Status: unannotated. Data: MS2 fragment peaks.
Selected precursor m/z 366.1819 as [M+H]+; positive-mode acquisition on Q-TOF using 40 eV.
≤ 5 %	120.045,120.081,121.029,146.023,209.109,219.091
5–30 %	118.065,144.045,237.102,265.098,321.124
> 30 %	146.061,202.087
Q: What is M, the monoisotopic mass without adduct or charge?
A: 365.1739
Q: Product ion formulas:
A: 321.124 C19H17N2O3+, 265.098 C16H13N2O2+, 237.102 C15H13N2O+, 202.087 C12H12NO2+, 146.061 C9H8NO+
Q: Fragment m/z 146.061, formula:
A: C9H8NO+
Q: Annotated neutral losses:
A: C2H7N (dimethylamine or ethylamine) to 321.124
Q: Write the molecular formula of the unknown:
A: C21H23N3O3
Q: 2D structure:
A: O=C(NCC)c1cccc(NC(=O)c2ccc3c(c2)CCN3C(=O)CC)c1
